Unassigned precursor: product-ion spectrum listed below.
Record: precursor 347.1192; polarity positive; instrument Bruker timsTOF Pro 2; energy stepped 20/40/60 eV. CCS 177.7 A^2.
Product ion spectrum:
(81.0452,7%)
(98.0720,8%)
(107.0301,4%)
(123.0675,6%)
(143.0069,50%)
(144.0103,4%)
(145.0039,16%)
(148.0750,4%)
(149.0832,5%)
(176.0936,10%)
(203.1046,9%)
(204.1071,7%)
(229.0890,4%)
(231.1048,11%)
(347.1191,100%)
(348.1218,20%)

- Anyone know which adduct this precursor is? [M+H]+
- Neutral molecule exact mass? 346.1109
- Formula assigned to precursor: C16H17ClFN6+
- Determine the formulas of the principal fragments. 203.1046 C9H11N6+; 176.0936 C8H10N5+; 143.0069 C7H5ClF+; 98.0720 C4H8N3+; 81.0452 C4H5N2+
- m/z 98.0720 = C4H8N3+
- Neutral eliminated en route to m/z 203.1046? C7H6ClF
- What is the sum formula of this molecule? C16H16ClFN6
- Note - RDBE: 11
- Substructures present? aniline nitrogen; benzene ring; pyrazole; pyrimidine; aryl fluoride; aryl chloride
- Structure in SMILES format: Cc1cc(N)n(-c2cc(N(C)Cc3c(F)cccc3Cl)ncn2)n1
- What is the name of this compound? 6-(5-amino-3-methyl-1H-pyrazol-1-yl)-N-[(2-chloro-6-fluorophenyl)methyl]-N-methylpyrimidin-4-amine
